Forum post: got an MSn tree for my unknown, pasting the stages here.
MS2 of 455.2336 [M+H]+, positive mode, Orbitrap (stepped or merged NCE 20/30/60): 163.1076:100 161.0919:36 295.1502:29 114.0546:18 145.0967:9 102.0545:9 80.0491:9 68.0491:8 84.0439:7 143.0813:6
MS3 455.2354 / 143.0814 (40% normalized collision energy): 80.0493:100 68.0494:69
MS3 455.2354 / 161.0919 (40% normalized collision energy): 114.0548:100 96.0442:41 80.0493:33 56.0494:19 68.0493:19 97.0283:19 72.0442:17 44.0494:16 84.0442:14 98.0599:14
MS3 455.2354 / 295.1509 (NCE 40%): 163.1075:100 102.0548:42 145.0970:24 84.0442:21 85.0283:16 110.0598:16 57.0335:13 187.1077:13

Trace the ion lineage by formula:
C17H35N4O10+, minus C11H24N2O8 gives C6H11N2O2+
C17H35N4O10+, minus C11H22N2O7 gives C6H13N2O3+
C17H35N4O10+, minus C6H12N2O3 gives C11H23N2O7+
Formula	C17H34N4O10
Np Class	Carbohydrates > Polyols
Smiles	NCC1OC(OC2C(N)CC(N)C(O)C2OC2OC(CO)C(O)C2O)C(N)C(O)C1O
Name	ribostamycin
Main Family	Streptomycetaceae
